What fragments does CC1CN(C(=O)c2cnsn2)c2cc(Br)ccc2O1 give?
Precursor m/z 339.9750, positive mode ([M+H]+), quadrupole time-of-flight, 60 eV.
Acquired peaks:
mz: 84.9852, int: 148 [C2HN2S+]
mz: 85.9694, int: 595
mz: 99.0014, int: 35
mz: 104.0559, int: 21
mz: 112.9807, int: 999 [C3HN2OS+]
mz: 114.9736, int: 22
mz: 119.0363, int: 74
mz: 120.0436, int: 58
mz: 120.0812, int: 105 [C8H10N+]
mz: 130.0670, int: 28 [C9H8N+]
mz: 131.0497, int: 50 [C9H7O+]
mz: 133.0525, int: 37
mz: 146.0229, int: 23
mz: 146.0612, int: 25 [C9H8NO+]
mz: 148.0764, int: 122 [C9H10NO+]
mz: 173.0340, int: 270
mz: 197.9558, int: 237 [C7H5BrNO+]
mz: 205.0069, int: 24
mz: 232.0152, int: 72
CCS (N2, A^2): 160.9
